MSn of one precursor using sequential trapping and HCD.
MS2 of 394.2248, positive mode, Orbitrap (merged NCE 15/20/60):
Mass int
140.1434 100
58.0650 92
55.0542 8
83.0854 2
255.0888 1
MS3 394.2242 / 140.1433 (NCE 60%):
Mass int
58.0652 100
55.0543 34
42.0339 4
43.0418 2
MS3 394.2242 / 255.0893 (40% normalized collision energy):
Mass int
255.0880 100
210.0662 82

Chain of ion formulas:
C22H28N5O2+, minus C13H10N4O2 gives C9H18N+
C22H28N5O2+, minus C9H17N gives C13H11N4O2+
1. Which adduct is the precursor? [M+H]+
2. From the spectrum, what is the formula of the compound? C22H27N5O2
3. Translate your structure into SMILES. CC1(C)CC(Oc2ccc(-c3ccc(-c4cn[nH]c4)cc3O)nn2)CC(C)(C)N1
4. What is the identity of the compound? Branaplam
